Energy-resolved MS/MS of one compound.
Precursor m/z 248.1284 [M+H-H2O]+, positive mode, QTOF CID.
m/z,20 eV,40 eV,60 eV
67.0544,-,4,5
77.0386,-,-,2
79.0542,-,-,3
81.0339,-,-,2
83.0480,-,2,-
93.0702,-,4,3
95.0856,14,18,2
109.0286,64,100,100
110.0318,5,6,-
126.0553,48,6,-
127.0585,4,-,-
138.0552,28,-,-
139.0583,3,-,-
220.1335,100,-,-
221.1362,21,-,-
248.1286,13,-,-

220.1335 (C13H18NO2+) is most intense at low collision energy but is overtaken by 109.0286 (C6H5O2+) at high collision energy.
Product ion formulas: 220.1335 C13H18NO2+; 138.0552 C7H8NO2+; 126.0553 C6H8NO2+; 109.0286 C6H5O2+; 95.0856 C7H11+
Give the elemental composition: C14H19NO4
Structural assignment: Cc1ccc(C(=O)NCC2(C(=O)O)CCCCC2)o1
